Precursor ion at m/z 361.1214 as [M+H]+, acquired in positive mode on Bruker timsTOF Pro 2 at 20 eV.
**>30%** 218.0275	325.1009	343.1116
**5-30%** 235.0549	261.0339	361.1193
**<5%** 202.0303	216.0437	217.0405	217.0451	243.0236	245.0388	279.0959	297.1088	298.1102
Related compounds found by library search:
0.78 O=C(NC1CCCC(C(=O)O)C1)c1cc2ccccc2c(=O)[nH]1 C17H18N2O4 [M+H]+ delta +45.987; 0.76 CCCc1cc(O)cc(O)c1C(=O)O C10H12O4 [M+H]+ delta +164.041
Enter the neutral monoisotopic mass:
360.1144
Candidate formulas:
C18H20N2O4S (-0.7 ppm), C10H21FN4O7S (+7.3 ppm), C14H20N2O9 (-7.7 ppm); 107 CHNOPSFCl formulas within 10 ppm
Elemental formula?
C18H20N2O4S
Canonical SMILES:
O=C(O)c1csc(-c2cccc(CNC(=O)C3(O)CCCCC3)c2)n1
